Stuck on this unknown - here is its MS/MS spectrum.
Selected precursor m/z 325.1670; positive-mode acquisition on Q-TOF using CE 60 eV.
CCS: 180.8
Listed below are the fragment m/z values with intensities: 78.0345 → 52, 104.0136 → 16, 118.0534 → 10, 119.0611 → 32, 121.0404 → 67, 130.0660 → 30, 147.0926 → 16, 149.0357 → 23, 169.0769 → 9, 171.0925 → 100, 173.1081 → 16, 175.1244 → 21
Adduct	[M+H]+
Neutral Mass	324.1586
Precursor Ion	C18H21N4O2+
Fragments	171.0925 C11H11N2+, 130.0660 C9H8N+, 121.0404 C6H5N2O+, 119.0611 C7H7N2+, 78.0345 C5H4N+
Formula	C18H20N4O2
Rdbe	11
Groups	amide, aniline nitrogen, benzene ring, pyridine, piperidine
Smiles	NC(=O)c1ccc(C(=O)Nc2ccccc2N2CCCCC2)cn1
